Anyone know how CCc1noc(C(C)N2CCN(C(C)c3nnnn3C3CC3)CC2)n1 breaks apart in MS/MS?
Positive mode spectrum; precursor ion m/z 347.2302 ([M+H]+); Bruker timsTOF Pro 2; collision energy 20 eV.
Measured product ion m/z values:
mass;Int.
139.124;12
237.171;100
249.183;11
Collision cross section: 183.3
